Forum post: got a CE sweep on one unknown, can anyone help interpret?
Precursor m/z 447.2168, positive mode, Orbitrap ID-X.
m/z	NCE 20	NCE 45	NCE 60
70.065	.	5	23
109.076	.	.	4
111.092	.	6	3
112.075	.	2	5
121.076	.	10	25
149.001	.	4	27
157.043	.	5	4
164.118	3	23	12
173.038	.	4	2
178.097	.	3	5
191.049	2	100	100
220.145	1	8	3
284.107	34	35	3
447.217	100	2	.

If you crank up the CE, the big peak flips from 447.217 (C21H31N6O3S+) to 191.049 (C6H11N2O3S+).
- Ion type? [M+H]+
- Main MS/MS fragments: 284.107 C12H18N3O3S+; 191.049 C6H11N2O3S+; 164.118 C9H14N3+; 121.076 C7H9N2+; 70.065 C4H8N+
- What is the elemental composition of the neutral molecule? C21H30N6O3S
- Compound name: 1-(1-{[1-(PROPAN-2-YL)-1H-IMIDAZOL-4-YL]SULFONYL}PIPERIDINE-3-CARBONYL)-4-(PYRIDIN-2-YL)PIPERAZINE
- Proposed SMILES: N1(S(=O)(=O)c2cn(C(C)C)cn2)CCCC(C(=O)N2CCN(c3ccccn3)CC2)C1
